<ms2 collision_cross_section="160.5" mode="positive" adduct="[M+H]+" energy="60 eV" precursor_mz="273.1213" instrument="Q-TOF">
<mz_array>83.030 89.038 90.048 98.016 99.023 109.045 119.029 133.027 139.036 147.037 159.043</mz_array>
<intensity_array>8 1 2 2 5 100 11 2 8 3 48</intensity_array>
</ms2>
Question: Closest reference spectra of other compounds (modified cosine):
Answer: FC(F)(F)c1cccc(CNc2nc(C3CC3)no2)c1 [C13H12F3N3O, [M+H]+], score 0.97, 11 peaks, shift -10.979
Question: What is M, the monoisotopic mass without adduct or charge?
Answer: 272.1136
Question: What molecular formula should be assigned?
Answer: C13H15F3N2O
Question: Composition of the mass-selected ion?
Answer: C13H16F3N2O+
Question: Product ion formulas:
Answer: 159.043 C8H6F3+; 139.036 C8H5F2+; 119.029 C8H4F+; 109.045 C7H6F+
Question: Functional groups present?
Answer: urea; benzene ring; trifluoromethyl
Question: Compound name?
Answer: 3-(cyclopropylmethyl)-1-{[4-(trifluoromethyl)phenyl]methyl}urea
Question: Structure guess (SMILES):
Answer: O=C(NCc1ccc(C(F)(F)F)cc1)NCC1CC1
